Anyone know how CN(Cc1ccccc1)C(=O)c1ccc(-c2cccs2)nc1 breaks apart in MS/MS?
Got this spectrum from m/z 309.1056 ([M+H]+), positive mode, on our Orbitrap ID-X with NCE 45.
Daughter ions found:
strong (>30%): 91.0541 190.0320
medium (5-30%): 120.0806 161.0293 162.0371 217.0430 309.1055
weak (<5%): 135.0262 278.0637
